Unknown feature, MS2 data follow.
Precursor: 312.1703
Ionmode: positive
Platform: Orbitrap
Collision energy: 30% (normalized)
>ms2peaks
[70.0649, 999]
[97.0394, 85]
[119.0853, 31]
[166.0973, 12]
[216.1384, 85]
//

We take [M+H]+, so the intact neutral weighs 312.1703 - 1.0073 = 311.1630 Da.
Searched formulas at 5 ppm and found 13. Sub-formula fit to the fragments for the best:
C8H19F2N9O2 +0.1 ppm, 99%
C18H21N3O2 -1.1 ppm, 100%
C11H18FN9O +3.8 ppm, 100%
C15H22FN3O3 -4.8 ppm, 100%
Tie-break: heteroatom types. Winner C18H21N3O2 (-1.1 ppm, RDBE 10); runner-up C11H18FN9O needs more element kinds.
Annotated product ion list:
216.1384 C14H18NO+, loss of C4H4N2O
119.0853 C9H11+, loss of C9H11N3O2
97.0394 C4H5N2O+, loss of C14H17NO
70.0649 C4H8N+, loss of C14H14N2O2; pyrrolinium (proline/pyrrolidine immonium)
Parts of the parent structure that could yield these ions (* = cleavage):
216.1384 *C1CCN(C(=O)CCc2cccc(C)c2)C1
119.0853 *CCc1cccc(C)c1
97.0394 *Oc1ncccn1
70.0649 *C1CCN(*)C1
Correct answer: Cc1cccc(CCC(=O)N2CCC(Oc3ncccn3)C2)c1 with formula C18H21N3O2
